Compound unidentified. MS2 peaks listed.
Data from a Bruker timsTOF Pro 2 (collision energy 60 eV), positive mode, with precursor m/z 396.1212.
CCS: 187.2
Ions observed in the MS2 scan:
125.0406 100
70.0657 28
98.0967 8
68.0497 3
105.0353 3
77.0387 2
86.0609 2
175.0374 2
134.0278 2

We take [M+H]+, so the intact neutral weighs 396.1212 - 1.0073 = 395.1139 Da.
Formula: C15H20F3N3O4S, +3.2 ppm, RDBE 6 (one of 155 candidates at 10 ppm).
Fragment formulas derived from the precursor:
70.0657 C4H8N+, loss of C11H13F3N2O4S; pyrrolinium (proline/pyrrolidine immonium)
68.0497 C4H6N+, loss of C11H15F3N2O4S
Structural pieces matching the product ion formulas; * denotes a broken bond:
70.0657 *C1CCN(*)C1
68.0497 *C1CCN(*)C1
Output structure CCNS(=O)(=O)C1CCN(C(=O)NCc2ccc(OC(F)F)c(F)c2)C1, formula C15H20F3N3O4S.
